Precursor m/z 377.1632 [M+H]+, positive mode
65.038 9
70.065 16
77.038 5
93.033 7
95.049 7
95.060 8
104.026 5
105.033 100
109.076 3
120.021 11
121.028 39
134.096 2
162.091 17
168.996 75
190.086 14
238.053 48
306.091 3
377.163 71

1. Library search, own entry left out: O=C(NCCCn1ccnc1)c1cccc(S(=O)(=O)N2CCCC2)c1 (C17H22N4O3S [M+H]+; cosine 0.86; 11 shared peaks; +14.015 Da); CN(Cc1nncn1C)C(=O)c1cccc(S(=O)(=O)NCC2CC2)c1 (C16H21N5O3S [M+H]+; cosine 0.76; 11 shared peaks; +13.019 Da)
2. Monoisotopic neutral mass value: 376.1569
3. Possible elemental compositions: C18H27ClF2N2S (+2.0 ppm), C18H24N4O3S (-2.6 ppm), C11H24N10OS2 (-4.4 ppm); 49 CHNOPSFCl formulas within 5 ppm
4. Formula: C18H24N4O3S
5. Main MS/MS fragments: 238.053 C11H12NO3S+, 168.996 C7H5O3S+, 162.091 C10H12NO+, 105.033 C7H5O+, 104.026 C7H4O+, 95.060 C5H7N2+, 77.038 C6H5+, 70.065 C4H8N+
6. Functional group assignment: amide; sulfonamide; benzene ring; pyrrolidine; pyrazole
7. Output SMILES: Cn1cc(CCCNC(=O)c2cccc(S(=O)(=O)N3CCCC3)c2)cn1
8. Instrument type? Orbitrap ID-X
9. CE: merged NCE 20/45/60
